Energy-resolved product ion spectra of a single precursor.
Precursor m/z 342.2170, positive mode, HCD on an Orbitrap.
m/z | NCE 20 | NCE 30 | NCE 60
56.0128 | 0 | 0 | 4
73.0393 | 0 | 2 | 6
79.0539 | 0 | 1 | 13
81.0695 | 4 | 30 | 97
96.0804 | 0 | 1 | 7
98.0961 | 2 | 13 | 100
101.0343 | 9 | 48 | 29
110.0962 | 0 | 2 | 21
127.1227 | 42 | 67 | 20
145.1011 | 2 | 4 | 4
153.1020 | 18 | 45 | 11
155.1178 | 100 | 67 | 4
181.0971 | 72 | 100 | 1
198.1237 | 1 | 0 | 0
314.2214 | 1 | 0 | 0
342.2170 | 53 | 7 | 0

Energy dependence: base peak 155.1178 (C8H15N2O+) at low CE -> 98.0961 (C6H12N+) at high CE.
- Determine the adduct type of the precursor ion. [M+H]+
- Identify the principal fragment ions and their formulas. 181.0971 C9H13N2O2+; 155.1178 C8H15N2O+; 153.1020 C8H13N2O+; 127.1227 C7H15N2+; 110.0962 C7H12N+; 101.0343 C3H5N2O2+; 98.0961 C6H12N+; 81.0695 C6H9+
- Provide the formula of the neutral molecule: C20H27N3O2
- 2D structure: CC1(CNC(=O)N2CC(=O)NC3CCCCC32)Cc2ccccc2C1
- Name: N-[(2-methyl-2,3-dihydro-1H-inden-2-yl)methyl]-3-oxo-decahydroquinoxaline-1-carboxamide
